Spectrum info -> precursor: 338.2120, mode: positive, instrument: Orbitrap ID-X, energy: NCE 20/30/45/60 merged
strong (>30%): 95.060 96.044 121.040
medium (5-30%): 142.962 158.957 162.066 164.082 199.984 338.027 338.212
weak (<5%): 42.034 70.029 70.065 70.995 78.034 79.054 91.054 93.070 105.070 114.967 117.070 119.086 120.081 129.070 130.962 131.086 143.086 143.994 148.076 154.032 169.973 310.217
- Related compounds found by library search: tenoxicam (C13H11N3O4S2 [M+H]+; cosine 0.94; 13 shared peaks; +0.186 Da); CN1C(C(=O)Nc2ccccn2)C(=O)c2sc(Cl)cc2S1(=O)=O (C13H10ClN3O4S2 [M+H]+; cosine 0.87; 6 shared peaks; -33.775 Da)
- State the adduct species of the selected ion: [M+H]+
- Possible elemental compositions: C15H27N7S (-0.4 ppm), C22H27NO2 (+1.6 ppm), C19H28FNO3 (-1.8 ppm), C14H31N3O4S (+3.5 ppm); 11 CHNOPSFCl formulas within 5 ppm
- Based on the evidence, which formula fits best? C22H27NO2
- Putative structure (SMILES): C#CC1(O)CCC2C3CCC4=Cc5oncc5CC4(C)C3CCC21C
- Compound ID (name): Danatrol
